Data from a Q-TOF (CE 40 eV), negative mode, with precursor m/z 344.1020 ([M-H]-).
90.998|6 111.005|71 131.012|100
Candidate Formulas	C18H14F3N3O (+1.1 ppm), C8H15F4N9S (-4.2 ppm), C16H16FN5OS (+9.6 ppm); 76 CHNOPSFCl formulas within 10 ppm
Formula	C18H14F3N3O
Fragments	131.012 C6H2F3-; 111.005 C6HF2-; 90.998 C6F-
Rdbe	12
Name	2,4,6-trifluoro-N-[3-methyl-1-(4-methylphenyl)-1H-pyrazol-5-yl]benzamide
Smiles	Cc1ccc(-n2nc(C)cc2NC(=O)c2c(F)cc(F)cc2F)cc1
